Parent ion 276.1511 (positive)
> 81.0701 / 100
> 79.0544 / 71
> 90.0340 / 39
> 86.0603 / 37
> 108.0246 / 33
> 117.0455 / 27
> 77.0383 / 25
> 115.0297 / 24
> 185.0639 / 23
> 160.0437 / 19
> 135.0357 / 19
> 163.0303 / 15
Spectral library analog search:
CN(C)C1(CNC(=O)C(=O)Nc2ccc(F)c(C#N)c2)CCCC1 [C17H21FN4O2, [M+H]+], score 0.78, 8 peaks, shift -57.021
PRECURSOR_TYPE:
[M+H]+
Formulas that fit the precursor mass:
C7H20ClF2N7 (+0.5 ppm), C15H18FN3O (+1.6 ppm), C10H18F5N3 (+6.3 ppm), C9H20F3N3O3 (-6.7 ppm); 12 CHNOPSFCl formulas within 10 ppm
What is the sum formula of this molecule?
C15H18FN3O
Peak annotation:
90.0340 C6H4N+, 81.0701 C6H9+, 79.0544 C6H7+
Anyone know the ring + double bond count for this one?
8
Report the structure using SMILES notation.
CNC(=O)C1CCC(Nc2cccc(F)c2C#N)CC1
Name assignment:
4-[(2-cyano-3-fluorophenyl)amino]-N-methylcyclohexane-1-carboxamide
Instrument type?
Bruker timsTOF Pro 2
Energy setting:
60 eV
CCS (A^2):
162.1
